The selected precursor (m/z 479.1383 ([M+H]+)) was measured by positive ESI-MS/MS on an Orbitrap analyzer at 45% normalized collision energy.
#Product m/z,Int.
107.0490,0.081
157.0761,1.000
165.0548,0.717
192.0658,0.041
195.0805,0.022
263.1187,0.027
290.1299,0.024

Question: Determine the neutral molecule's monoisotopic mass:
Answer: 478.1311
Question: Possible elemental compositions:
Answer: C24H22N4O5S (-0.1 ppm), C20H30O9S2 (-4.4 ppm), C20H24F2O11 (+4.9 ppm); 200 CHNOPSFCl formulas within 5 ppm
Question: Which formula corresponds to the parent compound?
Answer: C24H22N4O5S
Question: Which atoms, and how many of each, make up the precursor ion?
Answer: C24H23N4O5S+
Question: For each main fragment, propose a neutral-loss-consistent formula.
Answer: 165.0548 C9H9O3+, 157.0761 C10H9N2+, 107.0490 C7H7O+
Question: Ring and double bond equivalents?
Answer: 16
Question: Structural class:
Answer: Pyrazoles
Question: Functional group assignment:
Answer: carboxylic acid, sulfonamide, benzene ring, pyridine, pyrazole
Question: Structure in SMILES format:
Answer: O=C(O)COc1cccc(CN(Cc2ccc(-n3cccn3)cc2)S(=O)(=O)c2cccnc2)c1
Question: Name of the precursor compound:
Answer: Taprenepag
